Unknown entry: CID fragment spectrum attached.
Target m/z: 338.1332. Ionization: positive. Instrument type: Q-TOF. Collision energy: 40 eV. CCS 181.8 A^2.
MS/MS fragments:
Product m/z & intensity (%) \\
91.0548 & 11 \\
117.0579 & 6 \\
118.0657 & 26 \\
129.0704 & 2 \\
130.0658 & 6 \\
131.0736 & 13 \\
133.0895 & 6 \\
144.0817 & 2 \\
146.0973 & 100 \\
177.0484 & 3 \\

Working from [M+H]+: M = 338.1332 - 1.0073 = 337.1259 Da.
Accurate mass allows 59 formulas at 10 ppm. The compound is C19H19N3OS (+3.1 ppm, 12 rings plus double bonds).
Main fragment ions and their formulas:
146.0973 C10H12N+, loss of C9H8N2OS
133.0895 C9H11N+, loss of C10H9N2OS
131.0736 C9H9N+, loss of C10H11N2OS
130.0658 C9H8N+, loss of C10H12N2OS
118.0657 C8H8N+, loss of C11H12N2OS
117.0579 C8H7N+, loss of C11H13N2OS
91.0548 C7H7+, loss of C12H13N3OS; benzyl/tropylium
For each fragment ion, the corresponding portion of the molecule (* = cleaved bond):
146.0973 *CN1c2ccccc2CC1C
133.0895 *N1c2ccccc2CC1C
131.0736 *N1c2ccccc2CC1C
130.0658 *N1c2ccccc2CC1C
Verdict: CC1Cc2ccccc2N1CC(=O)Nc1sc2c(c1C#N)CCC2 (formula C19H19N3OS).
